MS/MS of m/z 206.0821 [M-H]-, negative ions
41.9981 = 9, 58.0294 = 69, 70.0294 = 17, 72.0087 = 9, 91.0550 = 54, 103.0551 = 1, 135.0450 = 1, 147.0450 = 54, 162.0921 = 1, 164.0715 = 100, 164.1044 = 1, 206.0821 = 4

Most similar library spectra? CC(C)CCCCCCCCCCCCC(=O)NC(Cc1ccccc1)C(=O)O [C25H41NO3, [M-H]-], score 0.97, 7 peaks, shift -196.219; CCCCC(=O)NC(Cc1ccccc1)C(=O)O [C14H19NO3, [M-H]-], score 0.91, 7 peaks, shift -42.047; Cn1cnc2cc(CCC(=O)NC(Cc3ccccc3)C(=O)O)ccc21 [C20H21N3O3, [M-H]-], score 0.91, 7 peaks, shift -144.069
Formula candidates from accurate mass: C9H15F2NS (+0.2 ppm), C11H13NO3 (-0.8 ppm), C6H14ClN5O (+3.3 ppm); 4 CHNOPSFCl formulas within 5 ppm
Best-fit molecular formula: C11H13NO3
Diagnostic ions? 41.9981 = cyanate
2D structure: CC(=O)NC(Cc1ccccc1)C(=O)O
Chemical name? N-Acetyl-L-phenylalanine
Found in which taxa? Caenorhabditis elegans
Instrument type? Orbitrap ID-X
Which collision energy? NCE 30
